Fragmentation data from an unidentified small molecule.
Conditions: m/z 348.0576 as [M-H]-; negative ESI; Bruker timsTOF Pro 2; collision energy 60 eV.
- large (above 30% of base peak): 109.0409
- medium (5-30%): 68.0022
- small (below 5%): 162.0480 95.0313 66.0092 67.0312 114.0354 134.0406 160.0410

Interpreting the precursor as [M-H]- gives M = 348.0576 + 1.0073, i.e. 349.0649 Da.
Accurate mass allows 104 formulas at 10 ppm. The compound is C14H12FN5O3S (+1.1 ppm, 11 rings plus double bonds).
Identify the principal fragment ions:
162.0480 C8H5FN3-, loss of C6H6N2O3S
109.0409 C5H5N2O-, loss of C9H6FN3O2S
95.0313 C6H4F-, loss of C8H7N5O3S
68.0022 C2N2O-, loss of C12H11FN3O2S
These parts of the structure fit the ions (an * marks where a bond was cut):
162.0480 *c1nnc(-c2ccccc2F)[nH]1
109.0409 *c1noc(C2CC2)n1
95.0313 *c1ccccc1F
68.0022 *c1noc(*)n1
The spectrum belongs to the C14H12FN5O3S compound O=S(=O)(Cc1noc(C2CC2)n1)c1nnc(-c2ccccc2F)[nH]1.
